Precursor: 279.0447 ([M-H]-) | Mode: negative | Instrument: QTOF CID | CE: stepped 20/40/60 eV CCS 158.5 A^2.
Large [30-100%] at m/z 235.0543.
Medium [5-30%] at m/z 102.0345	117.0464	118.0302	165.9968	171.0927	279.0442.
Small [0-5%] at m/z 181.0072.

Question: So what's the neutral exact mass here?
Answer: 280.0518
Question: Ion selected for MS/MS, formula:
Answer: C12H11N2O4S-
Question: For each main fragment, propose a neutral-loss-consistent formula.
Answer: 235.0543 C11H11N2O2S-, 165.9968 C7H4NO2S-, 102.0345 C7H4N-
Question: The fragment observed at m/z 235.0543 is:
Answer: C11H11N2O2S-
Question: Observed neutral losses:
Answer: CO2 (carbon dioxide) to 235.0543
Question: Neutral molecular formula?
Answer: C12H12N2O4S
Question: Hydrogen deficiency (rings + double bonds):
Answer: 8
Question: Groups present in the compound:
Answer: carboxylic acid, nitrile, sulfonamide, benzene ring, pyrrolidine
Question: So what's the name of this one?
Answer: 1-(4-cyanobenzenesulfonyl)pyrrolidine-3-carboxylic acid
Question: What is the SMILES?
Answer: N#Cc1ccc(S(=O)(=O)N2CCC(C(=O)O)C2)cc1
